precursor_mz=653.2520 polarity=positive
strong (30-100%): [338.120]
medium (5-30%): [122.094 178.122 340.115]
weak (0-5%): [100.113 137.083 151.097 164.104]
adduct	[2M+Na]+
formula	C15H22FNO3S
smiles	CCCN(CCC)C(=O)C(C)S(=O)(=O)c1ccc(F)cc1
instrument	Bruker timsTOF Pro 2
collision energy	60 eV
ccs	254.8
